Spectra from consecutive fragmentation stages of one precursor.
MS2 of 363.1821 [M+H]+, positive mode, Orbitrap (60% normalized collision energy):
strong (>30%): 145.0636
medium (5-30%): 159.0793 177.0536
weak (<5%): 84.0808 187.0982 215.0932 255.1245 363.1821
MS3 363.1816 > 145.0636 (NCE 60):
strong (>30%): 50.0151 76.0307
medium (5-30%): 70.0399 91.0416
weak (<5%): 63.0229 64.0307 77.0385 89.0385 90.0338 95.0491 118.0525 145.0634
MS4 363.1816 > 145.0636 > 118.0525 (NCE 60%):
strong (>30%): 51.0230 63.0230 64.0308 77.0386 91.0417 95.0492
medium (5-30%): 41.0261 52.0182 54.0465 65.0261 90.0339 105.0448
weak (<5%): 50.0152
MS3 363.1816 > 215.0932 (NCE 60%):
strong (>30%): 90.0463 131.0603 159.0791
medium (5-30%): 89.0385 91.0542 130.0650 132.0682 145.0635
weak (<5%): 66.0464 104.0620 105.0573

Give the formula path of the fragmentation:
C21H23N4O2+ -(C13H16NO2)-> C8H7N3+ -(CHN)-> C7H6N2+
C21H23N4O2+ -(C10H12O)-> C11H11N4O+
formula: C21H22N4O2
smiles: O=C(c1ccc(-n2cnnc2)cc1)N1CCC(C(O)c2ccccc2)CC1
